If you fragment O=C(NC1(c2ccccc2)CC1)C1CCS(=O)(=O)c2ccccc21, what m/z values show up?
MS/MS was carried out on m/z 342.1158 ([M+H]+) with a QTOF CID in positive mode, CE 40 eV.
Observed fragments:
{"peak_list": [[91.054, 16], [115.055, 27], [116.063, 100], [117.070, 73], [123.027, 3], [134.019, 13], [134.097, 69], [135.027, 66], [151.022, 43], [163.022, 19], [181.032, 68]]}
CCS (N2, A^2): 175.6
